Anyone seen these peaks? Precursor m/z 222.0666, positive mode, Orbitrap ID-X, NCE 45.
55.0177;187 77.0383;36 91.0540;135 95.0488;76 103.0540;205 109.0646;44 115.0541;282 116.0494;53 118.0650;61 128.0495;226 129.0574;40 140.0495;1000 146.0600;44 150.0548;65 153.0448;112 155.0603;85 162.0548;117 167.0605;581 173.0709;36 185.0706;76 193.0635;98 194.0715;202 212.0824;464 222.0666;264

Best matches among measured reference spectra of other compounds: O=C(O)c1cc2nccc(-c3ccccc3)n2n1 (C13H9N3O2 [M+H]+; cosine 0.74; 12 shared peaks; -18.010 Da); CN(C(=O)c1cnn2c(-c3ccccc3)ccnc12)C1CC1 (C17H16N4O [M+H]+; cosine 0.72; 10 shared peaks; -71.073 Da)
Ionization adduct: [M+H-H2O]+
Candidate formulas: C5H11ClFN7O (+0.5 ppm), C13H9N3O2 (+1.7 ppm), C8H12F3N3S (-2.2 ppm), C10H10FN3O3 (-3.1 ppm); 6 CHNOPSFCl formulas within 5 ppm
Molecular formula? C13H9N3O2
Major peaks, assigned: 194.0715 C12H8N3+, 193.0635 C12H7N3+, 77.0383 C6H5+
Structurally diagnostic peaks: 77.0383 = phenyl
Best-matching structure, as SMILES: O=C(O)c1cnn2c(-c3ccccc3)ccnc12
